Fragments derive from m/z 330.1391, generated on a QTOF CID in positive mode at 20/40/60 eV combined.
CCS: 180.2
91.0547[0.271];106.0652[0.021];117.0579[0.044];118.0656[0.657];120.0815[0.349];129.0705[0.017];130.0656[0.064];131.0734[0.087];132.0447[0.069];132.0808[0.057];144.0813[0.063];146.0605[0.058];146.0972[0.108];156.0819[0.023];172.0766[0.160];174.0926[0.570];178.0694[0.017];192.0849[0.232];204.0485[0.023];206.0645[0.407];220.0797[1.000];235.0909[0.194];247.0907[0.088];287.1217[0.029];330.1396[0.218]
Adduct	[M+H]+
Formula	C16H19N5OS
Fragments	220.0797 C12H14NOS+; 206.0645 C11H12NOS+; 174.0926 C11H12NO+; 120.0815 C8H10N+; 118.0656 C8H8N+
Groups	lactam, thioether, benzene ring
Smiles	Cc1ccc(N2CCC(SCc3nnnn3C3CC3)C2=O)cc1
